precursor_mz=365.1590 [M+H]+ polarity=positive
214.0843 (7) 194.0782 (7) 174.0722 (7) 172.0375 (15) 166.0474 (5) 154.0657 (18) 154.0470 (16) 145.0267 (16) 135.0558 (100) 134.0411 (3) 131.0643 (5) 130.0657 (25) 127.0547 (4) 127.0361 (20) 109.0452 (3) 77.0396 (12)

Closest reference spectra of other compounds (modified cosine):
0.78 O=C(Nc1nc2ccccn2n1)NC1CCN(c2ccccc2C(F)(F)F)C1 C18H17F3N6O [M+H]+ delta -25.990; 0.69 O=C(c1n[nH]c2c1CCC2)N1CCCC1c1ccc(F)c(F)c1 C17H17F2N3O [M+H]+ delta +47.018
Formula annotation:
C18H19F3N4O
Annotate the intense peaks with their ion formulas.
214.0843 C11H11F3N+; 172.0375 C8H5F3N+; 145.0267 C7H4F3+; 135.0558 C7H7N2O+; 127.0547 C10H7+
From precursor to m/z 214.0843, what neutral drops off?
C7H9N3O
Structure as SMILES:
O=C(NC1CCN(c2ccccc2C(F)(F)F)C1)c1n[nH]c2c1CCC2
Instrument:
Bruker timsTOF Pro 2
CE:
60 eV
Collision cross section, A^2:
179.9
